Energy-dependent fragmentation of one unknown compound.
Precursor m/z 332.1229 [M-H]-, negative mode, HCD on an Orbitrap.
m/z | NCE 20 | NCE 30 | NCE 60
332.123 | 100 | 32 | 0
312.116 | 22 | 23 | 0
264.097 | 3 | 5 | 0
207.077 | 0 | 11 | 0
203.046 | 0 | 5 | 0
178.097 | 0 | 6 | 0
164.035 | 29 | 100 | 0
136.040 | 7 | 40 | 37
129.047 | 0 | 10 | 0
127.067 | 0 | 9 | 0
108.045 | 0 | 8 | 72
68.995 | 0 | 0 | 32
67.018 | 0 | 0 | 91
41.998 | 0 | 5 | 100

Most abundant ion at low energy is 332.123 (C14H17F3N3O3-); at high energy it is 41.998 (CNO-).
{"formula": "C14H18F3N3O3", "smiles": "CC(NC(=O)c1ccoc1)C(=O)N1CCN(CC(F)(F)F)CC1"}
